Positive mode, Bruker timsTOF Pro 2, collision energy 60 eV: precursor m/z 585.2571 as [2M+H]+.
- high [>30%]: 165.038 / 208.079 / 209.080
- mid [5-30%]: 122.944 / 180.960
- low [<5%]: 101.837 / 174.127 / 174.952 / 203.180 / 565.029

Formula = C15H20N2O2S
Precursor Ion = C30H41N4O4S2+
Smiles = CCC1C(=O)NCCN1C(=O)c1cc(SC)ccc1C
